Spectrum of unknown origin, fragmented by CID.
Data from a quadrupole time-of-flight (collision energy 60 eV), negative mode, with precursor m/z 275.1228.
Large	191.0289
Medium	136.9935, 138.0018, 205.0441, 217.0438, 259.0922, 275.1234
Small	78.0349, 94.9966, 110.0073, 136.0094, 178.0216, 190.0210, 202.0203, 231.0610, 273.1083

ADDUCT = [M-H]-
FORMULA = C15H20N2OS
GROUPS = thiophene; pyrimidine
SMILES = c12cc(C)sc1nc(C1CCCC(C)(C)C1)[nH]c2=O
